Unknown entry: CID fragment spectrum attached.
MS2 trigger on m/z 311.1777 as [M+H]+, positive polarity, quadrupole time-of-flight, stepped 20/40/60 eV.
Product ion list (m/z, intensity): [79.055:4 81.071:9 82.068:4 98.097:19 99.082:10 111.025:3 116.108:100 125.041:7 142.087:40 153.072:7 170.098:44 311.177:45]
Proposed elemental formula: C16H23FN2O3
Annotation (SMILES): CC(COc1ccc(F)cc1)NC(=O)N1CCC(C)C1CO
